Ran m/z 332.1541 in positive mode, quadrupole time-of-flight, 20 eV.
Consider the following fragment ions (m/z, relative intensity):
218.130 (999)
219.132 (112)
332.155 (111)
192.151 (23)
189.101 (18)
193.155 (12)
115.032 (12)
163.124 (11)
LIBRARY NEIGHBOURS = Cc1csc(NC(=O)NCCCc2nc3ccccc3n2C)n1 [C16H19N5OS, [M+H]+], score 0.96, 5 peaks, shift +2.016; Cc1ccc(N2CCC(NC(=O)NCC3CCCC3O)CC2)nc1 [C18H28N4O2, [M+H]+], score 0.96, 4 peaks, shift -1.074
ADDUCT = [M+H]+
FORMULA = C16H21N5OS
RDBE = 9
SMILES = CN1CCC(CNC(=O)NCc2cscn2)C1c1cccnc1
